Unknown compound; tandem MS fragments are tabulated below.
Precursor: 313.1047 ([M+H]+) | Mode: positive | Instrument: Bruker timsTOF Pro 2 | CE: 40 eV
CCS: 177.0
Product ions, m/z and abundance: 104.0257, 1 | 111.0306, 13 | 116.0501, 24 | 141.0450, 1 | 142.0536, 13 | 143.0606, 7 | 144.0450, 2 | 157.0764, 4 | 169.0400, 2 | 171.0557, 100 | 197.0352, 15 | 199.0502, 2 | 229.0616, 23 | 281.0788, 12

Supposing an [M+H]+ ion, M works out to 313.1047 - 1.0073 = 312.0974 Da.
Within 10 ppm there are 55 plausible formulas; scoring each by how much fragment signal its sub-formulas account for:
C14H12N6O3 +1.1 ppm, 100%
C11H13FN6O4 -2.6 ppm, 91%
C9H13ClN10O +3.8 ppm, 97%
Consensus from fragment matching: C14H12N6O3 (+1.1 ppm error, RDBE 12).
Fragments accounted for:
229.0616 C12H9N2O3+, loss of C2H4N4
197.0352 C11H5N2O2+, loss of C3H8N4O
171.0557 C10H7N2O+, loss of C4H6N4O2
142.0536 C9H6N2+, loss of C5H7N4O3
111.0306 C3H3N4O+, loss of C11H10N2O2
Putative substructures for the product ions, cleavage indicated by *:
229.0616 *C(=O)c1cc(C(=O)OC)nn1-c1ccccc1
197.0352 *C(=O)c1cc(C(*)=O)n(-c2ccccc2)n1
142.0536 *c1cc(*)n(-c2ccccc2)n1
111.0306 *C(=O)Nc1nnc[nH]1
Identified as COC(=O)c1cc(C(=O)Nc2nnc[nH]2)n(-c2ccccc2)n1 (molecular formula C14H12N6O3).
